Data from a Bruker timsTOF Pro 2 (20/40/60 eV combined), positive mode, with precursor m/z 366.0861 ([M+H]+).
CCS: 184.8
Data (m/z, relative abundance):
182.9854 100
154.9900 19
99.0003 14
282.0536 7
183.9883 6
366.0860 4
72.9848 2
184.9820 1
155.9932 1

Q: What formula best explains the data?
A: C16H16ClN3O5
Q: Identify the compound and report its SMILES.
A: n1nc(C)oc1C1CC(OC)CN1C(=O)c1cc(Cl)c2c(c1)OCO2
